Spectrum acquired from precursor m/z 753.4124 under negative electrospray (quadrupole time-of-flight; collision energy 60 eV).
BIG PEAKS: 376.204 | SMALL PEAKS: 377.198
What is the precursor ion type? [2M-H]-. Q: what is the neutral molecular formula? C23H27N3O2. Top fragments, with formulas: 376.204 C23H26N3O2-.
